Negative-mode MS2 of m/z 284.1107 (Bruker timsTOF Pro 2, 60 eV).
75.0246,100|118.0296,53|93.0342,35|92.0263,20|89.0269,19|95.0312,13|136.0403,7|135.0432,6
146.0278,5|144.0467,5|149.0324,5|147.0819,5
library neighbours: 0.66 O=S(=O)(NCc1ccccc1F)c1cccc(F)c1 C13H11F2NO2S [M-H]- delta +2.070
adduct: [M-H]-
candidate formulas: C14H17F2NO3 (+1.1 ppm), C9H21ClFN5S (-3.7 ppm), C9H18ClF2N5O (+4.1 ppm), C7H20FN7S2 (-9.1 ppm), C20H15NO (+9.2 ppm); 25 CHNOPSFCl formulas within 10 ppm
formula: C14H17F2NO3
fragments: 136.0403 C7H6NO2-; 135.0432 C8H7O2-; 118.0296 C7H4NO-; 93.0342 C6H5O-; 92.0263 C6H4O-; 89.0269 C6H3N-; 75.0246 C6H3-
rdbe: 6
name: 3-(difluoromethoxy)-N-(2,3-dimethyloxolan-3-yl)benzamide
smiles: CC1OCCC1(C)NC(=O)c1cccc(OC(F)F)c1
